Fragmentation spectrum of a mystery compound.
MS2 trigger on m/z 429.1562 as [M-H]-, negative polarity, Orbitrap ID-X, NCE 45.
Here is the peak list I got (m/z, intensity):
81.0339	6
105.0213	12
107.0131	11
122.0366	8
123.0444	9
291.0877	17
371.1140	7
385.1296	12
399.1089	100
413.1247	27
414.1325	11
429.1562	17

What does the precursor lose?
CH3 (a methyl radical) to 414.1325
Chemical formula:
C24H22N4O4
Predicted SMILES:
COc1ccc(C(=O)Nc2ccc(-n3c(C)nc4ncccc4c3=O)cc2C)cc1OC
